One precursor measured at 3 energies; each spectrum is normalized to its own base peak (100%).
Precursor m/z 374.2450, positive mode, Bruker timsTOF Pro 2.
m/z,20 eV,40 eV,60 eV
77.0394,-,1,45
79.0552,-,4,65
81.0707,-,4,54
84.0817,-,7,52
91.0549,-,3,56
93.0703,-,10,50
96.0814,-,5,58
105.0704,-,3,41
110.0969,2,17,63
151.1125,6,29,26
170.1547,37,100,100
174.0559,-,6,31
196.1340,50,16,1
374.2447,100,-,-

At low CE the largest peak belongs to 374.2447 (C21H32N3O3+); by high CE, 170.1547 (C10H20NO+) is largest.
Ion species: [M+H]+. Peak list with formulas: 196.1340 C11H18NO2+; 174.0559 C10H8NO2+; 170.1547 C10H20NO+; 151.1125 C10H15O+; 110.0969 C7H12N+; 105.0704 C8H9+; 96.0814 C6H10N+; 93.0703 C7H9+. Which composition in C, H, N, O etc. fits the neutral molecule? C21H31N3O3. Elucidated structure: CNC(=O)c1cccc(CCNC(=O)N2CCCC(C3CCCCO3)C2)c1. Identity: N-{2-[3-(methylcarbamoyl)phenyl]ethyl}-3-(oxan-2-yl)piperidine-1-carboxamide.
